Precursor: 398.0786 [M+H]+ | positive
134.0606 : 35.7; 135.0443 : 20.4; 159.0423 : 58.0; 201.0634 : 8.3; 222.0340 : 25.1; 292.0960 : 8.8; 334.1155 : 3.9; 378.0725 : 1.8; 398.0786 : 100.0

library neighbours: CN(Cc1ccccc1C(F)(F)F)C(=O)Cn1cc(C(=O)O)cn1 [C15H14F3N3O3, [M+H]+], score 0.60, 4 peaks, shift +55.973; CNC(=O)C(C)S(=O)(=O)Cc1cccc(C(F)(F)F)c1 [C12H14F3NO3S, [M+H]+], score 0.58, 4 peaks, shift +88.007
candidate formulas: C17H12ClF4N5 (-1.0 ppm), C17H14F3N3O3S (+1.3 ppm), C12H9F2N9O5 (+4.7 ppm), C13H14F3N3O8 (-5.0 ppm), C10H19F3N3O6PS (+7.3 ppm); 195 CHNOPSFCl formulas within 10 ppm
formula: C17H14F3N3O3S
fragments: 159.0423 C8H6F3+
groups: sulfone; methoxy; benzene ring; trifluoromethyl
smiles: COc1ccc(-c2nc(S(=O)(=O)Cc3ccc(C(F)(F)F)cc3)n[nH]2)cc1
instrument: Bruker timsTOF Pro 2
collision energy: 20 eV
ccs: 184.1
